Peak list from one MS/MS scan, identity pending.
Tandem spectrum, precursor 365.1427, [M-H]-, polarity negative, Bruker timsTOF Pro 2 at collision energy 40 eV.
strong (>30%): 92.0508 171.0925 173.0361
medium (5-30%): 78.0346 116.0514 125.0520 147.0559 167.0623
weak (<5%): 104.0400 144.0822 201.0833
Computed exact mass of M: 366.1492. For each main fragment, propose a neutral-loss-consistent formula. 173.0361 C9H5N2O2-, 171.0925 C11H11N2-, 167.0623 C8H8FN2O-, 92.0508 C6H6N-, 78.0346 C5H4N-. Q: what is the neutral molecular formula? C20H19FN4O2. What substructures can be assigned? amide; benzene ring; pyrazole; aryl fluoride. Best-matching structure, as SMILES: CCc1c(C(=O)Nc2ccc(F)c(NC(C)=O)c2)cnn1-c1ccccc1.
